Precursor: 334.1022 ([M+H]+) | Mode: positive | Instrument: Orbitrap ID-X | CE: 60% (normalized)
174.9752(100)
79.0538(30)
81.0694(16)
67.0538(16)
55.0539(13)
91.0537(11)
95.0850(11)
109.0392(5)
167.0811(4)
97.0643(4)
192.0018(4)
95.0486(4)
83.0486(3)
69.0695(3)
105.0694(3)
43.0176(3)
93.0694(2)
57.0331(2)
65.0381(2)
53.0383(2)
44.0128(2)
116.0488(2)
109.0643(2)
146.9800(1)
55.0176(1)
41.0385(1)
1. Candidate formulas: C9H24N3O4PS2 (+1.0 ppm), C15H18ClF2NO3 (+1.8 ppm), C10H22Cl2FN5S (-2.3 ppm); 34 CHNOPSFCl formulas within 5 ppm
2. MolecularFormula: C15H18ClF2NO3
3. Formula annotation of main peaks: 174.9752 C7H2ClF2O+, 81.0694 C6H9+, 79.0538 C6H7+, 67.0538 C5H7+, 55.0539 C4H7+
4. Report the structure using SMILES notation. O=C(NC(CCO)C1CCOCC1)c1cc(F)c(F)cc1Cl
